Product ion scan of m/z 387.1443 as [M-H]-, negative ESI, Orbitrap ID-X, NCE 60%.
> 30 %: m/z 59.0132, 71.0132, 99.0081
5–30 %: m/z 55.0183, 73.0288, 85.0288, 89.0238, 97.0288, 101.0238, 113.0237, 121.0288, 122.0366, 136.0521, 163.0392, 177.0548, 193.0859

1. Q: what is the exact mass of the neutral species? 388.1522
2. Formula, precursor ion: C21H23O7-
3. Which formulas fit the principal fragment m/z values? 136.0521 C8H8O2-; 99.0081 C4H3O3-; 89.0238 C3H5O3-; 71.0132 C3H3O2-; 59.0132 C2H3O2-
4. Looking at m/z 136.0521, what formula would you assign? C8H8O2-
5. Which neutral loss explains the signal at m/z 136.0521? C13H15O5
6. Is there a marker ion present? 59.0132 = acetate or sugar cross-ring ion
7. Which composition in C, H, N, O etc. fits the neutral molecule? C21H24O7
8. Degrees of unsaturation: 10
9. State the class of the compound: Lignans, neolignans and related compounds / Furanoid lignans
10. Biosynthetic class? Shikimates and Phenylpropanoids / Lignans
11. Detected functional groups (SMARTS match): lactone; phenol; alcohol; methoxy; benzene ring
12. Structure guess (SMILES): COc1cc(CC2(O)C(=O)OCC2Cc2ccc(OC)c(OC)c2)ccc1O
13. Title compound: Trachelogenin
14. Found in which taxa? Ipomoea cairica, Trachelospermum axillare, among others
